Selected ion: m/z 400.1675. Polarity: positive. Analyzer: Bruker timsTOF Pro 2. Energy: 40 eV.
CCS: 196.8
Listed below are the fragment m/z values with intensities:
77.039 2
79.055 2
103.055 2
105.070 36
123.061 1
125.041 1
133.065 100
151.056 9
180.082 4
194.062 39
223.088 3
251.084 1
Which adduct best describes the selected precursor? [M+H]+
Determine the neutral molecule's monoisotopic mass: 399.1594
Write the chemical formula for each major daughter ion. 223.088 C11H12FN2O2+; 194.062 C10H9FNO2+; 180.082 C10H11FNO+; 151.056 C9H8FO+; 133.065 C9H9O+; 105.070 C8H9+
Identify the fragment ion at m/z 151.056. C9H8FO+
Assigned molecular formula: C21H22FN3O4
Annotated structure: O=C(CNC(=O)N1CCOc2cc(F)ccc2C1)NC1CCOc2ccccc21
